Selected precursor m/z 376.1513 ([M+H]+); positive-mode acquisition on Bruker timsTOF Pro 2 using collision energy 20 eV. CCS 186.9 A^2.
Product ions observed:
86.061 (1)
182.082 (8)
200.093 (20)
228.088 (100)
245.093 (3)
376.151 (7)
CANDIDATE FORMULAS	C11H27ClN5O5P (+0.5 ppm), C18H21N3O6 (+2.6 ppm), C21H26ClNOS (+4.4 ppm), C17H24F2NO4P (+7.8 ppm), C11H26FN5O4S2 (+8.0 ppm); 90 CHNOPSFCl formulas within 10 ppm
FORMULA	C18H21N3O6
FRAGMENTS	245.093 C13H13N2O3+; 200.093 C9H14NO4+; 182.082 C9H12NO3+
GROUPS	carboxylic acid, amide, methoxy, benzene ring, morpholine
SMILES	COc1ccc(-c2noc(CCCC(=O)N3CCOC(C(=O)O)C3)n2)cc1
